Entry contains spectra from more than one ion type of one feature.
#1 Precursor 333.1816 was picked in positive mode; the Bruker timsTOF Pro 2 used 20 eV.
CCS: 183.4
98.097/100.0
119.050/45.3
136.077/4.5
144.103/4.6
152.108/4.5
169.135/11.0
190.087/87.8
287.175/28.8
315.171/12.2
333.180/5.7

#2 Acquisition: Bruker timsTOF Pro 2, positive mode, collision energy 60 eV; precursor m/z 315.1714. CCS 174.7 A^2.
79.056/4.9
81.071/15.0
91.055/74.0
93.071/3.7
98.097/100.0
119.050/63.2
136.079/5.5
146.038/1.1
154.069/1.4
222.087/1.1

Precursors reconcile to 332.1743 from 333.1816 as [M+H]+, 332.1747 from 315.1714 as [M+H-H2O]+.
Identify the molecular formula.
C18H24N2O4
Exercise: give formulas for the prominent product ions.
from the [M+H]+ precursor, 315.171 C18H23N2O3+, 287.175 C17H23N2O2+, 190.087 C11H12NO2+, 119.050 C8H7O+, 98.097 C6H12N+
Molecular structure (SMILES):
Cc1ccccc1C(=O)NCCC(=O)NC1(C(=O)O)CCCCC1
Identify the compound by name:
1-{3-[(2-methylphenyl)formamido]propanamido}cyclohexane-1-carboxylic acid
